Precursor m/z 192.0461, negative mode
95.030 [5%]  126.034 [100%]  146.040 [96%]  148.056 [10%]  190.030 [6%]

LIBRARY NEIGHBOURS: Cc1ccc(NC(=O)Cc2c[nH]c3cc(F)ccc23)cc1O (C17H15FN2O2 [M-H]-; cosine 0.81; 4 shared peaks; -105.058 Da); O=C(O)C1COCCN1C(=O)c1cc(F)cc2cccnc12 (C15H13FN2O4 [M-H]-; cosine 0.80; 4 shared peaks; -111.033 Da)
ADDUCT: [M-H]-
FORMULA: C10H8FNO2
FRAGMENTS: 148.056 C9H7FN-; 146.040 C9H5FN-; 126.034 C9H4N-
NEUTRAL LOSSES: CO2 (carbon dioxide) to 148.056; CH2O2 (formic acid (or H2O + CO)) to 146.040
SMILES: C(C(=O)O)c1c[nH]c2cc(F)ccc12
NAME: 6-Fluoroindole-3-acetic acid
INSTRUMENT: Orbitrap ID-X
COLLISION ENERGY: NCE 60%
